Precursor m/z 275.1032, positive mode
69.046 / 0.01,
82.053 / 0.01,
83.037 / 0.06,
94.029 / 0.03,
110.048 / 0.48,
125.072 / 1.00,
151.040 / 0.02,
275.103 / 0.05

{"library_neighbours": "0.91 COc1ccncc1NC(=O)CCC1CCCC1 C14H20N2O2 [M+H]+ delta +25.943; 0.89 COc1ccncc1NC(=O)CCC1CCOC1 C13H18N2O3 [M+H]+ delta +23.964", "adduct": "[M+H]+", "neutral_mass": "274.0954", "candidate_formulas": "C14H20ClFS (+0.4 ppm), C14H14N2O4 (+2.1 ppm), C7H11F5N6 (-2.2 ppm), C9H15ClN6O2 (+5.2 ppm); 33 CHNOPSFCl formulas within 10 ppm", "formula": "C14H14N2O4", "fragments": "125.072 C6H9N2O+; 110.048 C5H6N2O+", "smiles": "COc1ccc(C(=O)Nc2cnccc2OC)c(O)c1", "name": "2-hydroxy-4-methoxy-N-(4-methoxypyridin-3-yl)benzamide", "instrument": "Bruker timsTOF Pro 2", "collision_energy": "stepped 20/40/60 eV", "ccs": "164.8"}
